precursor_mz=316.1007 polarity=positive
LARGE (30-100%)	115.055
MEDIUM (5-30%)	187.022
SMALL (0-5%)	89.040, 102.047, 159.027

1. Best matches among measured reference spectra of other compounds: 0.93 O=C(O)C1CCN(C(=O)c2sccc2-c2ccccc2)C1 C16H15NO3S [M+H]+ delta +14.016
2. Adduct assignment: [M+H]+
3. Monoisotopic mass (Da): 315.0929
4. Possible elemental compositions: C17H17NO3S (+1.6 ppm), C12H12F3N5O2 (-2.8 ppm), C11H17ClF3N3O2 (-8.6 ppm); 50 CHNOPSFCl formulas within 10 ppm
5. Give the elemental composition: C17H17NO3S
6. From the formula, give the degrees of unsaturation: 10
7. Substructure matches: ester, amide, methoxy, benzene ring, pyrrolidine, thiophene
8. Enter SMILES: COC(=O)C1CCCN1C(=O)c1cc(-c2ccccc2)cs1
9. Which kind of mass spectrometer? Bruker timsTOF Pro 2
10. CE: 60 eV
11. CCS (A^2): 174.4
